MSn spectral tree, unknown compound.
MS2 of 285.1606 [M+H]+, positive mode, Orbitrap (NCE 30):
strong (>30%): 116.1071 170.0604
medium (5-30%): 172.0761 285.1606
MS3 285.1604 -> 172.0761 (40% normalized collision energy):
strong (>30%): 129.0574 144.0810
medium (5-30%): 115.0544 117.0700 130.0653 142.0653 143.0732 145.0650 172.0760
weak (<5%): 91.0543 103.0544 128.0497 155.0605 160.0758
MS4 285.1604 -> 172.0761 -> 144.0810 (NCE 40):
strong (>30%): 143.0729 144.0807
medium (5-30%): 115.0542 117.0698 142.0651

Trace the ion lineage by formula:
C17H21N2O2+ -(C6H11NO)-> C11H10NO+ -(CO)-> C10H10N+
Q: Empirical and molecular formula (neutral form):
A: C17H20N2O2
Q: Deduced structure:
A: Cc1c(C(=O)N2CCCCC2CO)cnc2ccccc12
